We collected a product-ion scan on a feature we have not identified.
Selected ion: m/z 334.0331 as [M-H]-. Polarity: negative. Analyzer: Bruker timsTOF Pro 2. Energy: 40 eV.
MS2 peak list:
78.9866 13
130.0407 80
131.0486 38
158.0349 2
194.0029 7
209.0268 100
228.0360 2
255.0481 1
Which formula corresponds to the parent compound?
C14H13N3O3S2
Functional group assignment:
aniline nitrogen; sulfonamide; benzene ring; thiophene
SMILES:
O=S(C)(=O)Nc1ccc(-c2noc(-c3cscc3C)n2)cc1
